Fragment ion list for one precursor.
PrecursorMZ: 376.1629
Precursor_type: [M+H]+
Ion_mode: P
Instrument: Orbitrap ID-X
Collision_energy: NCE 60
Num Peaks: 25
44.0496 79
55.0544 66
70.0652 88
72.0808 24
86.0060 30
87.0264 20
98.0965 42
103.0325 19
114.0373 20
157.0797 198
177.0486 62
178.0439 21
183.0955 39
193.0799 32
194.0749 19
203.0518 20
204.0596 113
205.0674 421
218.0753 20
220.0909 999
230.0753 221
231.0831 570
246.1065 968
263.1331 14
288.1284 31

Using [M+H]+, the arithmetic 376.1629 - 1.0073 gives 375.1556 Da for M.
Candidate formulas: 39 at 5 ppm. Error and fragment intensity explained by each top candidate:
C12H24F3N5O3S +1.1 ppm, 54%
C18H25N5S2 +1.3 ppm, 100%
C17H27ClFN3OS +2.4 ppm, 54%
C16H27FN3O2PS +2.8 ppm, 95%
C15H23F2N5O2S +4.2 ppm, 94%
Fragment-based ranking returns C18H25N5S2; error = +1.3 ppm, RDBE = 9.
Working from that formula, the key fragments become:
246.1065 C13H16N3S+, loss of C5H10N2S
231.0831 C12H13N3S+, loss of C6H13N2S
230.0753 C12H12N3S+, loss of C6H14N2S
220.0909 C11H14N3S+, loss of C7H12N2S
205.0674 C10H11N3S+, loss of C8H15N2S
204.0596 C10H10N3S+, loss of C8H16N2S
157.0797 C7H13N2S+, loss of C11H13N3S
Annotated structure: MI-3 (C18H25N5S2), CC(C)c1cc2c(N3CCN(C4=NCC(C)(C)S4)CC3)ncnc2s1
